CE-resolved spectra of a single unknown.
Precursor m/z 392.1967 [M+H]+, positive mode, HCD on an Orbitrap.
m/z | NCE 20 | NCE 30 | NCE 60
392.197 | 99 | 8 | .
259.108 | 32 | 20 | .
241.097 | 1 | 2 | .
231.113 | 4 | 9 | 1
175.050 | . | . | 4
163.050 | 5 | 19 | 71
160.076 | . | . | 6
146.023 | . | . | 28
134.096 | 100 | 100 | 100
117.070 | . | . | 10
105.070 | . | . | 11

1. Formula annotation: C23H25N3O3
2. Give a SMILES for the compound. O=C(CCCCCn1c(=O)[nH]c2ccccc2c1=O)N1CCc2ccccc2C1
